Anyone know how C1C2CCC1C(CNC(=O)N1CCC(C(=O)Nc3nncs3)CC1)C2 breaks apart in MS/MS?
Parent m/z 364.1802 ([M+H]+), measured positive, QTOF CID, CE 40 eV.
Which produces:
m/z = 112.076 84.081 102.013 94.066 127.992 138.056
rel_int = 100 18 6 3 3 2
Collision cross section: 185.1
